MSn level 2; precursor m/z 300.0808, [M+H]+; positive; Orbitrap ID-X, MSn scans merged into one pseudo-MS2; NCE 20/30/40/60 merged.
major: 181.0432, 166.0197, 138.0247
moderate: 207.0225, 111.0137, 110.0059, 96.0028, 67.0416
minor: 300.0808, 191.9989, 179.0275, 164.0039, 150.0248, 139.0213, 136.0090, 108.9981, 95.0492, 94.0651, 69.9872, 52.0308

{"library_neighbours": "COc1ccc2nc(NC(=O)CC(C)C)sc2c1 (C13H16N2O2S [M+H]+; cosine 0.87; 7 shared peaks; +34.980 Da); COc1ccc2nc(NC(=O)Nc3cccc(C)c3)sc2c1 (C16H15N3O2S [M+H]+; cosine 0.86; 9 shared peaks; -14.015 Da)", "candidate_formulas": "C10H16F2NO5P (+0.4 ppm), C12H14FN3O3S (-1.6 ppm), C9H12F3N3O5 (+2.1 ppm), C15H13N3O2S (+2.3 ppm); 23 CHNOPSFCl formulas within 5 ppm", "formula": "C15H13N3O2S", "class": "Benzenoids > Benzene and substituted derivatives > N-phenylureas", "groups": "methoxy; urea; benzene ring; thiazole", "smiles": "COc1ccc2nc(NC(=O)Nc3ccccc3)sc2c1", "name": "Frentizole"}
